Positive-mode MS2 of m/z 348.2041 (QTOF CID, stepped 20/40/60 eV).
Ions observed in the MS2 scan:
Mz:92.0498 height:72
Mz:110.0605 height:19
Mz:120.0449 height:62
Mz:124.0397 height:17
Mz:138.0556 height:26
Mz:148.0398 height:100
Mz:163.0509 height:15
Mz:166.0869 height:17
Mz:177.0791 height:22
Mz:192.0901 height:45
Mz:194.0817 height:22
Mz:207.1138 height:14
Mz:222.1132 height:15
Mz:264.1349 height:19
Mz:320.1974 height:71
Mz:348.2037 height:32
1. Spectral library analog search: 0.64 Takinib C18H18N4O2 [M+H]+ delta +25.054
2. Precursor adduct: [M+H]+
3. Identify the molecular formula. C17H25N5O3
4. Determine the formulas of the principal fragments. 222.1132 C12H16NO3+; 194.0817 C10H12NO3+; 166.0869 C9H12NO2+; 148.0398 C8H6NO2+; 120.0449 C7H6NO+
5. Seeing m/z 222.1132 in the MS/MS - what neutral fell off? C5H10N4
6. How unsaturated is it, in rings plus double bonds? 8
7. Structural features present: amide, benzene ring
8. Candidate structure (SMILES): c1(NC(=O)Cn2nnnc2C(C)(C)C)ccc(OCC)c(OCC)c1
